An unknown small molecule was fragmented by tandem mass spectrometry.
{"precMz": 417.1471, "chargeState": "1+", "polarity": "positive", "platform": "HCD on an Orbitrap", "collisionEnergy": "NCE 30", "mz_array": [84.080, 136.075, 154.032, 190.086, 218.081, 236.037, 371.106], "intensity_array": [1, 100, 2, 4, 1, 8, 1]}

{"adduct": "[M+H]+", "formula": "C21H24N2O5S", "smiles": "CCOC(=O)c1cc(CC)sc1NC(=O)C1CC(=O)N(c2ccc(OC)cc2)C1"}
